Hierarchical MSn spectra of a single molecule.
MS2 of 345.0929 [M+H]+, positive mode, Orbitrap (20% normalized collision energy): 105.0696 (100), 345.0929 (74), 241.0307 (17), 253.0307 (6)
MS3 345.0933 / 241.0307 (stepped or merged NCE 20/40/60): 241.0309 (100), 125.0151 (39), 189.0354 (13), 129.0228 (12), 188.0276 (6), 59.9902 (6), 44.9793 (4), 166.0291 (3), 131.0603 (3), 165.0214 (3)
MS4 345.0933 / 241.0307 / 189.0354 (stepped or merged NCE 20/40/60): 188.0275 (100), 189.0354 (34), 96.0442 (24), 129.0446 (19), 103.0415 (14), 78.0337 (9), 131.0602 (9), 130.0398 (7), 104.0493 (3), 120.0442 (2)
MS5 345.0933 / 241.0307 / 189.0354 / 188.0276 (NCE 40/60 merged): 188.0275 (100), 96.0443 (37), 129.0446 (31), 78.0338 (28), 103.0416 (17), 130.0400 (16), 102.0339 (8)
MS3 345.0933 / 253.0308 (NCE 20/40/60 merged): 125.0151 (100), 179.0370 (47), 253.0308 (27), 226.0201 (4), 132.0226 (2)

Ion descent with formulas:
C17H18ClN4S+, minus C8H8 gives C9H10ClN4S+, minus ClH3N gives C9H7N3S+, minus H gives C9H6N3S+
C17H18ClN4S+, minus C7H8 gives C10H10ClN4S+
Question: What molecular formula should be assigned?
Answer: C17H17ClN4S
Question: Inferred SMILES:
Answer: Cc1ccccc1CSc1nnc(Cc2ccc(Cl)cc2)n1N
